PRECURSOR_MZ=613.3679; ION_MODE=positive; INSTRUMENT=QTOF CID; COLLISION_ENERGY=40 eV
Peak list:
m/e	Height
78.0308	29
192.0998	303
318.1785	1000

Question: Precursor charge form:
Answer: [2M+Na]+
Question: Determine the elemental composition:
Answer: C15H25N3O3
Question: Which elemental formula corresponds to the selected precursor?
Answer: C30H50N6NaO6+
Question: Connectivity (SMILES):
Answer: CCc1noc(C)c1NC(=O)NCCCC1CCCCO1
